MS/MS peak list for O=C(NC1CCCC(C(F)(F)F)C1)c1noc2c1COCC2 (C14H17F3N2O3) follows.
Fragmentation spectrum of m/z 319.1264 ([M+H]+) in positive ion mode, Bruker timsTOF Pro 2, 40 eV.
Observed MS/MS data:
Large (over 30%): [152.035]
Medium (5 to 30%): [78.034 80.013 91.054 96.045 108.045 109.045 111.061 131.067]
Small (up to 5%): [103.035 122.024 124.039 169.062]
Ion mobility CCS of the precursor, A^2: 167.8
